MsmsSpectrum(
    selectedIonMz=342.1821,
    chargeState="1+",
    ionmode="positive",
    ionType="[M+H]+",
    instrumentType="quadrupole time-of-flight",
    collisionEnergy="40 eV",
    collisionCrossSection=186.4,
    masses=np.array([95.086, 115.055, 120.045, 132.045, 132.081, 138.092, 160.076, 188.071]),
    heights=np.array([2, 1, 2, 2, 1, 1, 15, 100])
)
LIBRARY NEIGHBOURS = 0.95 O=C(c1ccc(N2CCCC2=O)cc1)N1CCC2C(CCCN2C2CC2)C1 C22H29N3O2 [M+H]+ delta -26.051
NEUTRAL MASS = 341.1739
CANDIDATE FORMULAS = C13H29Cl2N5O (-0.3 ppm), C16H24FN3O4 (-0.8 ppm), C19H23N3O3 (+2.6 ppm), C14H21F2N7O (-8.0 ppm); 41 CHNOPSFCl formulas within 10 ppm
FORMULA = C19H23N3O3
SMILES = CC1(C)CC(c2noc(-c3ccc(N4CCCC4=O)cc3)n2)CCO1
